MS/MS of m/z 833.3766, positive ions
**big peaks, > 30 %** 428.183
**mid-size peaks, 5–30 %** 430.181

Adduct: [2M+Na]+
Neutral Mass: 405.1932
Formula: C20H28ClN5O2
Instrument: Bruker timsTOF Pro 2
Collision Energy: 20 eV
Ccs: 278.5
